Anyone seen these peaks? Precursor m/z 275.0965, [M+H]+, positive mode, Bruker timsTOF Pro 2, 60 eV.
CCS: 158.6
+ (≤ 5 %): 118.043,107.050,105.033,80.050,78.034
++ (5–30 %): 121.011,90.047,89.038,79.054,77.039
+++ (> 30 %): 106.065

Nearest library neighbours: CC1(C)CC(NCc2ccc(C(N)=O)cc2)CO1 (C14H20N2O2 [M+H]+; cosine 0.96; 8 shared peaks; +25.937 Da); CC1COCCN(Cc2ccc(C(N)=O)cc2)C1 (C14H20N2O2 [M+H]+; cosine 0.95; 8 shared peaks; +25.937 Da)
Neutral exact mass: 274.0888
Identify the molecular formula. C13H14N4OS
Structure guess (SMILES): NC(=O)c1ccc(CSc2nnc(C3CC3)[nH]2)cc1
